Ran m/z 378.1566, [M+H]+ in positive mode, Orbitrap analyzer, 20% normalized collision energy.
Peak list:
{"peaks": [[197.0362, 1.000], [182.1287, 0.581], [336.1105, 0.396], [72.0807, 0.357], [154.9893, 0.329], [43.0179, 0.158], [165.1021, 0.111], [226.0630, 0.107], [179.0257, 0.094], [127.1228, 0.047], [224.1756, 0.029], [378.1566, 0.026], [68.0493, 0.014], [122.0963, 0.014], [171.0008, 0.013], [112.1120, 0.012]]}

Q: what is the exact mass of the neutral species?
377.1506
Which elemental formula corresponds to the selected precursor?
C19H25ClN3O3+
Fragmentation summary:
336.1105 C16H19ClN3O3+; 197.0362 C10H10ClO2+; 182.1287 C9H16N3O+
Write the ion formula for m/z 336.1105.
C16H19ClN3O3+
Annotated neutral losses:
C3H6 (propene) to 336.1105
Suggest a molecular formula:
C19H24ClN3O3
Rings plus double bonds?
9
Substructures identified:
amide; benzene ring; aryl chloride
Annotation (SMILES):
CC(C)Oc1ccc(Cl)cc1C(=O)NC(c1nc(C2CC2)no1)C(C)C
